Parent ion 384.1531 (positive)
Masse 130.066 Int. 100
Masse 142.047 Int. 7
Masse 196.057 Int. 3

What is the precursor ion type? [M+H]+
Provide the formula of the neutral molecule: C21H19F2N3O2
Key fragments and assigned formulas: 142.047 C7H6F2N+
Report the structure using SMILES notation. Fc1cccc(F)c1N1CC(C(=O)N(C)Cc2cc3ccccc3[nH]2)CC1=O
Instrument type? Bruker timsTOF Pro 2
CE: 40 eV
Collision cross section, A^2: 181.3
